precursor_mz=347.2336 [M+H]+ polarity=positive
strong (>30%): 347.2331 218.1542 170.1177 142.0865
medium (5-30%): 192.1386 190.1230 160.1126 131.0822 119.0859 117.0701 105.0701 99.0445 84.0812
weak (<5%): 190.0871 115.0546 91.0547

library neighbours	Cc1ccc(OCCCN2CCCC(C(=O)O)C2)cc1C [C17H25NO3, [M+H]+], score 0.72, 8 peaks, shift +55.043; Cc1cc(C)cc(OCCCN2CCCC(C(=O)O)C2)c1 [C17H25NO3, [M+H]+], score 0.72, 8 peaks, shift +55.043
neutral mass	346.2256
formula	C20H30N2O3
fragments	218.1542 C14H20NO+; 192.1386 C12H18NO+; 190.1230 C12H16NO+; 170.1177 C9H16NO2+; 142.0865 C7H12NO2+; 119.0859 C9H11+; 117.0701 C9H9+; 99.0445 C5H7O2+
smiles	Cc1ccccc1C1CN(CCCN2CCC(C(=O)O)CC2)CCO1
instrument	Bruker timsTOF Pro 2
collision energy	20/40/60 eV combined
ccs	184.5
